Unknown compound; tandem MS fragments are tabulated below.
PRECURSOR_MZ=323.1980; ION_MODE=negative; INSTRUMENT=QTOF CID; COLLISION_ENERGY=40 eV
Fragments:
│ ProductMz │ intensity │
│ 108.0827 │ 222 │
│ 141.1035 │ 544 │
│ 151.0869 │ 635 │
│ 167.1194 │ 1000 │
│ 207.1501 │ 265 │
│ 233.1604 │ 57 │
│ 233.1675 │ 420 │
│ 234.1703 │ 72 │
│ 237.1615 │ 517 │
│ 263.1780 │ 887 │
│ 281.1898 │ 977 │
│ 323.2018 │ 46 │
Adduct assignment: [M-H]-. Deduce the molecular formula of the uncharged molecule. C17H28N2O4. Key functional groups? amide; alcohol. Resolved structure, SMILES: CC(=O)NC1(C(=O)NC2CC(O)C23CCOCC3)CCCCC1.
